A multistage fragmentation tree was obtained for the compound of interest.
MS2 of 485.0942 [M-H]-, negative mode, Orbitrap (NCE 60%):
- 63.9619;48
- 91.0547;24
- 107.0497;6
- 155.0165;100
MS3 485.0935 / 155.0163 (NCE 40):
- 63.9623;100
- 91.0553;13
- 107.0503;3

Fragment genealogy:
C24H22ClN2O5S-, minus C17H15ClN2O3 gives C7H7O2S-
{"formula": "C24H23ClN2O5S", "smiles": "Cc1ccc(S(=O)(=O)N(CC(=O)Nc2ccc3c(c2)OCCO3)Cc2ccc(Cl)cc2)cc1"}
